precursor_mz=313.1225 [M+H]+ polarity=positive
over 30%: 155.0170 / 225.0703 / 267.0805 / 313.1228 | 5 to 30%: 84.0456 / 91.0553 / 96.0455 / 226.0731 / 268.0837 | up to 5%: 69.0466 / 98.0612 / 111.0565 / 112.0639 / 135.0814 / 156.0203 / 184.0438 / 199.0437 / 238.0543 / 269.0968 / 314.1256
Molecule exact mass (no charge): 312.1144. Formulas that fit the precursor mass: C14H20N2O4S (+2.7 ppm), C8H21N6O3PS (+6.0 ppm), C11H24N2O4S2 (-8.1 ppm); 50 CHNOPSFCl formulas within 10 ppm. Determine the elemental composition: C14H20N2O4S. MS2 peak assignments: 267.0805 C12H15N2O3S+; 225.0703 C10H13N2O2S+; 155.0170 C7H7O2S+; 96.0455 C5H6NO+; 91.0553 C7H7+. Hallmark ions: 91.0553 = benzyl/tropylium. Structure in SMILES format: CCOCc1cccc(S(=O)(=O)NC2CC(=O)N(C)C2)c1. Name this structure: 3-(ethoxymethyl)-N-(1-methyl-5-oxopyrrolidin-3-yl)benzene-1-sulfonamide. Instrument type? Bruker timsTOF Pro 2. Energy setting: 20 eV. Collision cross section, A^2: 162.5.
